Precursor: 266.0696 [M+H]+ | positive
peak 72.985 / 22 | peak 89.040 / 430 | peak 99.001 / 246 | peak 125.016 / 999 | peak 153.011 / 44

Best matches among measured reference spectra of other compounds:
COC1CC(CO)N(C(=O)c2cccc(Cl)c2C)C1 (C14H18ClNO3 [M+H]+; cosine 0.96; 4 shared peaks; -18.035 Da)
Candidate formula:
C12H12ClN3O2
Which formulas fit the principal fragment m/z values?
153.011 C8H6ClO+; 125.016 C7H6Cl+; 89.040 C7H5+
Compound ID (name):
3-chloro-4-methyl-N-[(5-methyl-1,2,4-oxadiazol-3-yl)methyl]benzamide
Structure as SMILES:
Cc1nc(CNC(=O)c2ccc(C)c(Cl)c2)no1
Which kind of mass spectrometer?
Bruker timsTOF Pro 2
CE:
60 eV
CCS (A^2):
159.6
